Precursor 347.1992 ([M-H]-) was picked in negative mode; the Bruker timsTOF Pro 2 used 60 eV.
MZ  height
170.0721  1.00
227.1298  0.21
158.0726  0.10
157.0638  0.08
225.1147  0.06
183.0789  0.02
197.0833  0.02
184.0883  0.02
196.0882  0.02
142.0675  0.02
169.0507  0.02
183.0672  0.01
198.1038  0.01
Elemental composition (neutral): C20H24N6
Structure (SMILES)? c1cccc(-c2nc(C3CCCN(Cc4cnn5c4CCC5)C3)n[nH]2)c1
